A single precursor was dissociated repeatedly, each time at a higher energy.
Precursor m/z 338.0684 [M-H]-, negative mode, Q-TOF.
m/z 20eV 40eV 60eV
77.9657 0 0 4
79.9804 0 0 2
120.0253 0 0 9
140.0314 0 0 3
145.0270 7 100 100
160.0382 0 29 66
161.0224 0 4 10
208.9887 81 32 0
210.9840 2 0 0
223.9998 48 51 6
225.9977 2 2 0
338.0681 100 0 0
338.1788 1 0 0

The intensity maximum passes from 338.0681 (C13H15F3NO4S-) at low energy to 145.0270 (C7H4F3-) at high energy.
fragments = 223.9998 C7H5F3NO2S-; 208.9887 C7H4F3O2S-; 145.0270 C7H4F3-
formula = C13H16F3NO4S
smiles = CC(C)CC(NS(=O)(=O)c1cccc(C(F)(F)F)c1)C(=O)O
